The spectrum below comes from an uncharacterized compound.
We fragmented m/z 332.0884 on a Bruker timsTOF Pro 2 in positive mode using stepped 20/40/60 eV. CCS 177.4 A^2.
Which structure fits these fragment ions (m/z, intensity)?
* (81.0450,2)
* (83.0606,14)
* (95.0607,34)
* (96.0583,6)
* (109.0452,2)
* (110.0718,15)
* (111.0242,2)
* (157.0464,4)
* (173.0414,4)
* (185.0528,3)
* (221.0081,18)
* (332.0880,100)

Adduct [M+H]+ -> M = 332.0884 - 1.0073 = 331.0811 Da
Taking C13H15F2N3O3S from the 72 candidates at 10 ppm (+2.7 ppm error, RDBE 7).
Explaining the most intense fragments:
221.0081 C8H7F2O3S+, loss of C5H9N3
157.0464 C8H7F2O+, loss of C5H9N3O2S
110.0718 C5H8N3+, loss of C8H8F2O3S
95.0607 C5H7N2+, loss of C8H9F2NO3S
83.0606 C4H7N2+, loss of C9H9F2NO3S
Record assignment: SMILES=Cn1nccc1CNS(=O)(=O)c1ccc(OCC(F)F)cc1; formula=C13H15F2N3O3S
